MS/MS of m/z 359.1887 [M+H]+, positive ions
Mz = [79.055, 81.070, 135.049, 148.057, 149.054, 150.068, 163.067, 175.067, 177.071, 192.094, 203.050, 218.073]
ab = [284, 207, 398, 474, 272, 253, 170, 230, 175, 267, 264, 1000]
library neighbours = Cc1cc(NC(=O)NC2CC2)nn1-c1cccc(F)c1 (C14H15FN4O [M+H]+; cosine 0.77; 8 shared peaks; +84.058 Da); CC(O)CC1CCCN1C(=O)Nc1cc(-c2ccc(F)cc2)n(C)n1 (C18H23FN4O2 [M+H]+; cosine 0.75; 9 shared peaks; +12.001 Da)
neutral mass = 358.1805
candidate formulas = C9H24F2N10OS (-2.5 ppm), C19H23FN4O2 (+2.6 ppm), C19H32ClO2P (-4.0 ppm), C15H29ClF2N2O3 (-5.7 ppm), C14H26N6O3S (+7.6 ppm); 59 CHNOPSFCl formulas within 10 ppm
formula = C19H23FN4O2
name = N-[5-(4-fluorophenyl)-1-methyl-1H-pyrazol-3-yl]-7-(hydroxymethyl)-6-azaspiro[3.4]octane-6-carboxamide
smiles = Cn1nc(NC(=O)N2CC3(CCC3)CC2CO)cc1-c1ccc(F)cc1
instrument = Bruker timsTOF Pro 2
collision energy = 60 eV
ccs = 189.8
